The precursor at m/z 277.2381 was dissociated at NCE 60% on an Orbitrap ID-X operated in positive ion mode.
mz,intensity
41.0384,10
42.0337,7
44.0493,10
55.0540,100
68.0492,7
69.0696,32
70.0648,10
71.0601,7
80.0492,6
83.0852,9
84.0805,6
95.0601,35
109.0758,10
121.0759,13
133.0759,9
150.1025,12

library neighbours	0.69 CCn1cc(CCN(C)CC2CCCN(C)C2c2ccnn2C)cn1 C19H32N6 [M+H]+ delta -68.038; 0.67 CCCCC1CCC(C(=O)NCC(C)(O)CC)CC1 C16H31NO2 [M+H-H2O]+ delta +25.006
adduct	[M+H]+
neutral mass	276.2314
candidate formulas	C16H28N4 (-2.1 ppm), C15H32O4 (+2.8 ppm)
formula	C16H28N4
rdbe	5
smiles	Cn1cc(C2CN(CCC(C)(C)C3CC3)CC2N)cn1
